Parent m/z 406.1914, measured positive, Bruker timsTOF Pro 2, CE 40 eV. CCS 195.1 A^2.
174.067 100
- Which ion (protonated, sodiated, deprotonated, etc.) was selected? [M+H]+
- Monoisotopic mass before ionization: 405.1835
- Which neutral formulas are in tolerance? C14H30F2N3O6P (+0.2 ppm), C19H27N5O3S (+1.6 ppm), C15H32FNO8S (+2.1 ppm), C19H27F4N3S (-5.1 ppm), C24H27N3OS (-8.3 ppm); 104 CHNOPSFCl formulas within 10 ppm
- Write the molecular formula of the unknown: C19H27N5O3S
- RDBE: 9
- Groups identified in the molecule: amide; sulfonamide; piperidine; pyrazole
- Structural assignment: Cn1ncc(C(=O)N2CCCC(S(=O)(=O)NC3CCCC3)C2)c1-n1cccc1
